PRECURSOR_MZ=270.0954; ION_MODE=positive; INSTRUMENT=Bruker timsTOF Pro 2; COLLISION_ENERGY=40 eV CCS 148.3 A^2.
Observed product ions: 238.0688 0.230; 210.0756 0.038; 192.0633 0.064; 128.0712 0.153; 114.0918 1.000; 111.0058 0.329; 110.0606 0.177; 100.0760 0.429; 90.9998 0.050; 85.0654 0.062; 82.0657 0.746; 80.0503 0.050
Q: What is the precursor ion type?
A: [M+H]+
Q: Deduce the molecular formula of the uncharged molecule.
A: C10H14F3NO4
Q: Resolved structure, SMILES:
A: C1CCC(COC)(C(=O)O)N1C(=O)CC(F)(F)F
